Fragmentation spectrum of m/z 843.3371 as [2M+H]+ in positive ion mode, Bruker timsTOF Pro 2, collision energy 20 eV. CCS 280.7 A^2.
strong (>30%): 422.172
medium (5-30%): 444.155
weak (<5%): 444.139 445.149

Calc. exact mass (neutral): 421.1638. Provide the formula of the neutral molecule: C23H23N3O5.
